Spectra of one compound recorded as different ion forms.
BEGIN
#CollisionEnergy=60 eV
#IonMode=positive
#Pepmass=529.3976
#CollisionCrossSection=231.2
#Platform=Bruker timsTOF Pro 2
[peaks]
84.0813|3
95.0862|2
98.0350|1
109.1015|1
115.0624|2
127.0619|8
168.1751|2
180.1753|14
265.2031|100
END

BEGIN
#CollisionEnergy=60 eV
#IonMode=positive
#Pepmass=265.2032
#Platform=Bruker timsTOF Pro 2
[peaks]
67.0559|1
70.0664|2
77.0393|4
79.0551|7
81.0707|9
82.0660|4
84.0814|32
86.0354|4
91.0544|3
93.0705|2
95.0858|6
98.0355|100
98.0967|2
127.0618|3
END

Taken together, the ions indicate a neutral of 264.1952 from 529.3976 as [2M+H]+, 264.1959 from 265.2032 as [M+H]+.
Formula:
C14H24N4O
Q: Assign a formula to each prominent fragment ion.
from the [M+H]+ precursor, 98.0355 C3H4N3O+, 95.0858 C7H11+, 84.0814 C5H10N+, 81.0707 C6H9+, 79.0551 C6H7+
Elucidated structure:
O=c1nc(CN2CCCC2CCC2CCCC2)[nH][nH]1
